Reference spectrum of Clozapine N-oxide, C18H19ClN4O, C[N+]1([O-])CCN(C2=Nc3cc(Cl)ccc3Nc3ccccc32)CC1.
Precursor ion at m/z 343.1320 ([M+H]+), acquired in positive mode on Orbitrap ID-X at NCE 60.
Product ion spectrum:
(56.049, 11), (74.060, 8), (82.065, 11), (99.092, 5), (181.076, 12), (192.069, 100), (208.087, 11), (209.071, 5), (215.038, 11), (227.038, 38), (239.038, 11), (240.045, 5), (243.056, 35), (244.064, 5), (256.064, 15), (296.096, 5)
